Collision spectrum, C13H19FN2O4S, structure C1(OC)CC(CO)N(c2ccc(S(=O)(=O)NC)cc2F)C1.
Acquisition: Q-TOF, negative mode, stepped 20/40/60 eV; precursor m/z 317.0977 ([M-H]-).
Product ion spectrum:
297.0895 | 100
317.0976 | 86 = C13H18FN2O4S-
236.0590 | 24
265.0630 | 20
285.0735 | 17 = C12H14FN2O3S-
169.0797 | 15
224.1250 | 14
108.0206 | 12
146.0631 | 9
204.0127 | 9
267.0629 | 8 = C12H12FN2O2S-
135.0540 | 8
191.1022 | 7
215.0317 | 6
